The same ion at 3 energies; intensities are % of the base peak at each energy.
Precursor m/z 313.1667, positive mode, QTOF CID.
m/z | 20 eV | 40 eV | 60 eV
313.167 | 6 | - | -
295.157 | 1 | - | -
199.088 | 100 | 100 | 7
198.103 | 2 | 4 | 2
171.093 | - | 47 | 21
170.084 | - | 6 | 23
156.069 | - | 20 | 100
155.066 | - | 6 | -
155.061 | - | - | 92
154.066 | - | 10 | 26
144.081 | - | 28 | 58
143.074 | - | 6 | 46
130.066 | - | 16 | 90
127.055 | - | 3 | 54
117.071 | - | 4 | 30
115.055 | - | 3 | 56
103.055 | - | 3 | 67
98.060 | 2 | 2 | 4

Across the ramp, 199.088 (C12H11N2O+) is the base peak at the low end and 156.069 (C10H8N2+) at the high end.
ADDUCT: [M+H]+
FRAGMENTS: 199.088 C12H11N2O+, 171.093 C11H11N2+, 170.084 C11H10N2+, 156.069 C10H8N2+, 155.061 C10H7N2+, 154.066 C11H8N+, 144.081 C10H10N+, 143.074 C10H9N+
FORMULA: C17H20N4O2
SMILES: Cc1ccc(C(=O)NC2(C)CCNC2=O)cc1-c1cnn(C)c1
